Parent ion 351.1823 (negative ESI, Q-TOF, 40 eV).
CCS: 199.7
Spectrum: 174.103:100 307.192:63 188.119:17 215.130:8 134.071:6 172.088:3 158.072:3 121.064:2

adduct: [M-H]-
candidate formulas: C20H24N4O2 (-1.0 ppm), C13H24N10S (-2.9 ppm), C17H30F2O3S (+3.4 ppm), C16H30ClFN2O3 (-9.4 ppm); 38 CHNOPSFCl formulas within 10 ppm
formula: C20H24N4O2
fragments: 307.192 C19H23N4-; 188.119 C11H14N3-; 174.103 C10H12N3-
smiles: O=C(O)c1cccc(CN2CC(c3nc(C4CC4)n[nH]3)C(C3CC3)C2)c1
